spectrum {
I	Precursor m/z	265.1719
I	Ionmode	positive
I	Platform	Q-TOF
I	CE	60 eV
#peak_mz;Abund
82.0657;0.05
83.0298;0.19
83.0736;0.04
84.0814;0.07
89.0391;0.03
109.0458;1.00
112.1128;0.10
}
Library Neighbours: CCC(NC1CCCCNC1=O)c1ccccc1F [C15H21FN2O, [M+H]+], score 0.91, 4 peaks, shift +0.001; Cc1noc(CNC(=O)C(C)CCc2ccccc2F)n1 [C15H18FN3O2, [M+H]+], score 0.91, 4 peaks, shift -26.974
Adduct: [M+H]+
Neutral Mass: 264.1638
Candidate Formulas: C17H25Cl (+0.5 ppm), C15H21FN2O (+3.1 ppm), C15H24N2S (-5.3 ppm), C18H20N2 (+7.5 ppm), C10H24N4O2S (+9.9 ppm); 10 CHNOPSFCl formulas within 10 ppm
Formula: C15H21FN2O
Fragments: 112.1128 C7H14N+, 109.0458 C7H6F+, 84.0814 C5H10N+, 83.0736 C5H9N+, 82.0657 C5H8N+
Smiles: CC(N)C1CCCN(C(=O)Cc2cccc(F)c2)C1
